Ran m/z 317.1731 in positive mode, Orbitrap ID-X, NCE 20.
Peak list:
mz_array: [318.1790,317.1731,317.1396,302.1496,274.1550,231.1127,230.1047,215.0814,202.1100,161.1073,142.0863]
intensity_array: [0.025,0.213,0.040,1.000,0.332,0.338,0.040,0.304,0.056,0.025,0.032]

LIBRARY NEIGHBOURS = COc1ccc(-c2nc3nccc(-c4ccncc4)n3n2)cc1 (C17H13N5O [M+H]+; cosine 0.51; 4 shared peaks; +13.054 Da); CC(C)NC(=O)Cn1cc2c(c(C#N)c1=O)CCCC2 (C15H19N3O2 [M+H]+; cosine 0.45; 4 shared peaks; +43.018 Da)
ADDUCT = [M]+
CANDIDATE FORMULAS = C17H23N3O3 (-0.9 ppm), C12H24ClN7O (+1.8 ppm), C11H24N7O2P (+2.3 ppm); 14 CHNOPSFCl formulas within 5 ppm
FORMULA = C17H23N3O3
SMILES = CC1(C)Nc2ccccc2N(CCC(=O)N2CCOCC2)C1=O
